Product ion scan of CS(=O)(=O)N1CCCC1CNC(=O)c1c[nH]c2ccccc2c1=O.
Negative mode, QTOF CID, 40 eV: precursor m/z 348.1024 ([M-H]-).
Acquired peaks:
major (30-100%): 270.1253 [C15H16N3O2-], 348.1035 [C16H18N3O4S-]. moderate (5-30%): 93.9971 [CH4NO2S-], 143.0376, 144.0454 [C9H6NO-], 157.0536, 171.0323 [C10H5NO2-], 177.0703 [C6H13N2O2S-], 187.0513 [C10H7N2O2-], 200.0590 [C11H8N2O2-], 213.0666 [C12H9N2O2-], 239.0828 [C14H11N2O2-], 240.0874, 268.1094 [C15H14N3O2-]. minor (0-5%): 169.0410 [C10H5N2O-], 199.0513 [C11H7N2O2-], 226.0743 [C13H10N2O2-], 253.0982 [C15H13N2O2-].
CCS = 178.3
